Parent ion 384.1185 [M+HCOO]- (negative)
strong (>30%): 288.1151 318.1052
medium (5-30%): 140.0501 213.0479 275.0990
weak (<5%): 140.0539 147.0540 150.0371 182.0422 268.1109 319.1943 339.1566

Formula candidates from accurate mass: C17H20F2NO2P (+1.0 ppm), C16H16F3N3O2 (+2.5 ppm), C13H23ClFN3O2S (+5.7 ppm), C10H21ClF3N3O4 (+8.9 ppm); 64 CHNOPSFCl formulas within 10 ppm. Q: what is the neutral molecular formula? C16H16F3N3O2. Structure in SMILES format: Cc1ccncc1CNC(=O)NCc1c(F)cccc1OC(F)F. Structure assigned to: 1-{[2-(difluoromethoxy)-6-fluorophenyl]methyl}-3-[(4-methylpyridin-3-yl)methyl]urea. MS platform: Bruker timsTOF Pro 2. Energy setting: 20 eV. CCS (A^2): 182.4.
